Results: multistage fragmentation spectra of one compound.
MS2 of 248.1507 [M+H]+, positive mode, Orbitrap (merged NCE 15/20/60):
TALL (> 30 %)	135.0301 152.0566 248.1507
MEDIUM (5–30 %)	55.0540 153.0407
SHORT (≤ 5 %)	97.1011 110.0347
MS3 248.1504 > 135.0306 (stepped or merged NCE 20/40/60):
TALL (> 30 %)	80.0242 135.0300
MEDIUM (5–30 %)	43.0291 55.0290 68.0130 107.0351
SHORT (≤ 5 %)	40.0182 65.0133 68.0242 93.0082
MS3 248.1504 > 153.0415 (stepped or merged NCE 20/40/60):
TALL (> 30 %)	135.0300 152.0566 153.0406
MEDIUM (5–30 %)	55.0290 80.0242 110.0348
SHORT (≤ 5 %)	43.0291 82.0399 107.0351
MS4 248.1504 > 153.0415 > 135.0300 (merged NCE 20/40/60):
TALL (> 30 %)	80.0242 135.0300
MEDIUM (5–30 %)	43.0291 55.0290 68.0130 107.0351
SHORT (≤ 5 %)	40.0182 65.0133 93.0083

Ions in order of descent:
C12H18N5O+ -(C7H15N)-> C5H3N4O+
Which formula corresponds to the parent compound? C12H17N5O
Ontology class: Purines and purine derivatives
Write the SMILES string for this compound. Nc1nc(OCC2CCCCC2)c2[nH]cnc2n1
